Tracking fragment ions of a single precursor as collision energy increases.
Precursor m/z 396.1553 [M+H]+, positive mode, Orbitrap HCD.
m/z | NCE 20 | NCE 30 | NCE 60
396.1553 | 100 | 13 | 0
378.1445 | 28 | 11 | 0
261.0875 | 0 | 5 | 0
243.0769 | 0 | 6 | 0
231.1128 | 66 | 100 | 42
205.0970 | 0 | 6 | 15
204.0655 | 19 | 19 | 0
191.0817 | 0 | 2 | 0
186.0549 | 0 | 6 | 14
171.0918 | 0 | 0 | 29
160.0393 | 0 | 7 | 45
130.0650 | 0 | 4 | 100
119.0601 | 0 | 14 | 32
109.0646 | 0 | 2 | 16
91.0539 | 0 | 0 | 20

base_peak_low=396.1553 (C21H22N3O5+); base_peak_high=130.0650 (C9H8N+)
Fragments	378.1445 C21H20N3O4+, 231.1128 C13H15N2O2+, 205.0970 C11H13N2O2+, 204.0655 C11H10NO3+, 186.0549 C11H8NO2+, 171.0918 C11H11N2+, 160.0393 C9H6NO2+, 130.0650 C9H8N+
Formula	C21H21N3O5
Smiles	C(O)(CNc1ccc(N2CCOCC2=O)cc1)CN1C(=O)c2ccccc2C1=O
